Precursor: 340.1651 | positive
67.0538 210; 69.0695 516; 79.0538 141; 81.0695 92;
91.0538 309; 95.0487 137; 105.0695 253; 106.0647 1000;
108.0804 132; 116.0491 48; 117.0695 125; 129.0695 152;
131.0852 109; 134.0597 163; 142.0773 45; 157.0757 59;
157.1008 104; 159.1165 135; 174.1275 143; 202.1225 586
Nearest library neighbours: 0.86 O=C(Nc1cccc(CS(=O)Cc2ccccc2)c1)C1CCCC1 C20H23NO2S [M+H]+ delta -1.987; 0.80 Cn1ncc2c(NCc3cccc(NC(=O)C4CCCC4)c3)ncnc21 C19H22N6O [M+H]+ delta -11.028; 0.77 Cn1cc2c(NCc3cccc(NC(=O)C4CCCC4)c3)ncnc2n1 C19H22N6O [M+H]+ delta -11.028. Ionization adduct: [M+H]+. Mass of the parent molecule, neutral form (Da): 339.1583. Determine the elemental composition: C19H21N3O3. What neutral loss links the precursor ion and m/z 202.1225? C6H6N2O2. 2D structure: O=C(O)c1cccc(NCc2cccc(NC(=O)C3CCCC3)c2)n1. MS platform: Orbitrap ID-X. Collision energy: 60% (normalized).
